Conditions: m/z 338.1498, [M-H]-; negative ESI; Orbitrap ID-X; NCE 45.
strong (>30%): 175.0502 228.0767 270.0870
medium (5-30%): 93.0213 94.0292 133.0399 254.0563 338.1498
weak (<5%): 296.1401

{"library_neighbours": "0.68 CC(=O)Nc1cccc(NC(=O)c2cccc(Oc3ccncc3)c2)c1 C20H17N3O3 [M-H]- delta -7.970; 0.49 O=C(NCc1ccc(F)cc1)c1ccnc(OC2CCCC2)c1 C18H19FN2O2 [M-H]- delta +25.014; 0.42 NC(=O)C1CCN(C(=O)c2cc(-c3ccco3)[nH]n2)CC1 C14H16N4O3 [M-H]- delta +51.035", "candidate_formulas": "C9H19F2N9O3 (-2.4 ppm), C19H21N3O3 (-3.6 ppm), C16H31Cl2NS (+4.9 ppm); 25 CHNOPSFCl formulas within 5 ppm", "formula": "C19H21N3O3", "smiles": "CC(=O)Nc1cccc(NC(=O)c2ccnc(OC3CCCC3)c2)c1"}
